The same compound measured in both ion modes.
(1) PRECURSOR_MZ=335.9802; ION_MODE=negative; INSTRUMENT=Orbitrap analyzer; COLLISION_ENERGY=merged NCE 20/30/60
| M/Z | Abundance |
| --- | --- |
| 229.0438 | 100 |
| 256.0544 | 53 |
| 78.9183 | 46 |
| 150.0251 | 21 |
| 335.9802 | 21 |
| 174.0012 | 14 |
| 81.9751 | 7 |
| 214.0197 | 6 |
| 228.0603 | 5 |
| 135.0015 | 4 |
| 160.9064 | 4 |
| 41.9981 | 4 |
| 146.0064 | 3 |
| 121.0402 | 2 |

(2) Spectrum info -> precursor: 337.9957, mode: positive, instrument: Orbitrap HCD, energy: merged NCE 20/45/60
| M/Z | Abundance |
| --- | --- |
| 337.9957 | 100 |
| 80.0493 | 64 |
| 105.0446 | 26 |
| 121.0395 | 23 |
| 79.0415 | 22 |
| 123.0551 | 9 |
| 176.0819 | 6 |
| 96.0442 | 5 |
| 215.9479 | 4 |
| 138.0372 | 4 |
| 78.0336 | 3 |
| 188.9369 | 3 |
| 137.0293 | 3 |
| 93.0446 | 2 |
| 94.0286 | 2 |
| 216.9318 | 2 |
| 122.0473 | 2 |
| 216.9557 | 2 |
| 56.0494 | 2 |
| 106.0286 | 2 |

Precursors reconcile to 336.9875 from 335.9802 as [M-H]-, 336.9884 from 337.9957 as [M+H]+.
Suggest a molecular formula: C13H12BrN3OS. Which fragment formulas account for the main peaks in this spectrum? from the [M-H]- precursor, 256.0544 C13H10N3OS-; 229.0438 C12H9N2OS-; 214.0197 C11H6N2OS-; 150.0251 C7H6N2S-; 78.9183 Br-. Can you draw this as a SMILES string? CCC(=NNC(=O)c1cccnc1)c1ccc(Br)s1.
